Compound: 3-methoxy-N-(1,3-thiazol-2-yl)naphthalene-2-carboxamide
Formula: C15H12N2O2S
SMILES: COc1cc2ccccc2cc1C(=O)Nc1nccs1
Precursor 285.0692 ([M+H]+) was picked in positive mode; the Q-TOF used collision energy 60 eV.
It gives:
strong: 127.0549 [C10H7+], 142.0421 [C10H6O+]
medium: 77.0387 [C6H5+], 114.0468 [C9H6+], 126.0469 [C10H6+]
weak: 129.0683 [C10H9+], 155.0499 [C11H7O+], 170.0372 [C11H6O2+]
Ion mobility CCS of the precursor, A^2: 160.7
